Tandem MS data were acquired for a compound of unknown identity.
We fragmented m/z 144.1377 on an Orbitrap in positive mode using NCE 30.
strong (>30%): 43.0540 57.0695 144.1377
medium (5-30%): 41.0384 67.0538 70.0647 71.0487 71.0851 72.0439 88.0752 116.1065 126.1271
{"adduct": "[M+H]+", "formula": "C8H17NO", "smiles": "CCCC(CCC)C(N)=O", "name": "Valpromide"}
